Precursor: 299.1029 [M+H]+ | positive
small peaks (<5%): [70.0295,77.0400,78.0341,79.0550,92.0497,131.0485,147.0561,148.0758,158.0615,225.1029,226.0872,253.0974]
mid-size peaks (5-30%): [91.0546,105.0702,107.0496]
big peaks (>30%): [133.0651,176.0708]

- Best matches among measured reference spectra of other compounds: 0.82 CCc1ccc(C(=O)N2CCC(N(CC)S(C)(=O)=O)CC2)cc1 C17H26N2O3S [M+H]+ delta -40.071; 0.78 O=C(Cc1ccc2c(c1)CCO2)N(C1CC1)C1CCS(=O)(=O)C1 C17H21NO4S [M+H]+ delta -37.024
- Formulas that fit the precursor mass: C16H14N2O4 (+0.9 ppm), C9H16F6N2S (+6.0 ppm), C10H16F2N2O6 (-6.8 ppm); 45 CHNOPSFCl formulas within 10 ppm
- Which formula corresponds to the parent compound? C16H14N2O4
- Which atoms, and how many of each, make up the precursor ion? C16H15N2O4+
- Which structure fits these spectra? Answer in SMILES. O=C(O)c1ccc(C(=O)N2CCOc3ccccc3C2)cn1
- Instrument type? Bruker timsTOF Pro 2
- Collision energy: 40 eV
- CCS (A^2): 168.9
